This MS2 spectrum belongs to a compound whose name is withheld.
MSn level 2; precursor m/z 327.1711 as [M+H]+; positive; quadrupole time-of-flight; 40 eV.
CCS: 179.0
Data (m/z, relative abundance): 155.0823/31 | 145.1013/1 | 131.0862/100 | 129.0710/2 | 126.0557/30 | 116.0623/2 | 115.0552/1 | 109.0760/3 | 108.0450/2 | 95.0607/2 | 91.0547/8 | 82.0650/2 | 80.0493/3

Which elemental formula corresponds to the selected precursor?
C19H23N2O3+
The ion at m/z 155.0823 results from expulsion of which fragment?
C12H12O
Formula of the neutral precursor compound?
C19H22N2O3
Which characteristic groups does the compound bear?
amide; alcohol; benzene ring
What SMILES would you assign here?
O=C(CC1CCCc2ccccc21)N1CC(c2cc(CO)on2)C1
